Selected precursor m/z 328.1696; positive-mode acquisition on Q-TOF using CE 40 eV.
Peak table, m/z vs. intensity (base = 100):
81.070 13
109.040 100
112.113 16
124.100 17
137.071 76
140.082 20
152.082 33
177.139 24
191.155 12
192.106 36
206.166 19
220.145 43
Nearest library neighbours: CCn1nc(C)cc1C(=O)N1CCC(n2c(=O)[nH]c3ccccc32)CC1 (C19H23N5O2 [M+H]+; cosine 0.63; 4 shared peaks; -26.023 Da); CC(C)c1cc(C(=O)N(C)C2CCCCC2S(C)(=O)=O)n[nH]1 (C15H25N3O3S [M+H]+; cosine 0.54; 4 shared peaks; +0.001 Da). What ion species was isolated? [M+H]+. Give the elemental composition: C15H25N3O3S. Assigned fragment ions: 220.145 C12H18N3O+; 192.106 C8H18NO2S+; 152.082 C7H10N3O+; 137.071 C7H9N2O+; 109.040 C5H5N2O+. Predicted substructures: amide; sulfone; pyrazole. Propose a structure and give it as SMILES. CCn1nc(C)cc1C(=O)N(C)C1CCCCC1S(C)(=O)=O.
